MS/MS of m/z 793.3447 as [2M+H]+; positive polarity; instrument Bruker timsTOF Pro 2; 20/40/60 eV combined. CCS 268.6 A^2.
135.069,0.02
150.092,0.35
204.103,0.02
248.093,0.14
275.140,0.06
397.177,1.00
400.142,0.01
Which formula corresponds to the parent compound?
C22H24N2O5
Product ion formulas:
397.177 C22H25N2O5+, 275.140 C15H19N2O3+, 248.093 C13H14NO4+, 150.092 C9H12NO+
Annotated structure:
COc1ccc(C)cc1N1CC(C(=O)N2CCOc3cc(O)ccc3C2)CC1=O
What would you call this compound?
4-(8-hydroxy-2,3,4,5-tetrahydro-1,4-benzoxazepine-4-carbonyl)-1-(2-methoxy-5-methylphenyl)pyrrolidin-2-one
